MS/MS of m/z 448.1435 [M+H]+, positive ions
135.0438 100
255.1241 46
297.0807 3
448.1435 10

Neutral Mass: 447.1365
Formula: C23H21N5O3S
Class: Organoheterocyclic compounds > Diazinanes > Piperazines
Smiles: S=C(NCc1ccc2c(c1)OCO2)N1CCN(c2ncnc3c2oc2ccccc23)CC1
Name: Amuvatinib
Instrument: Orbitrap ID-X
Collision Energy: 20% (normalized)
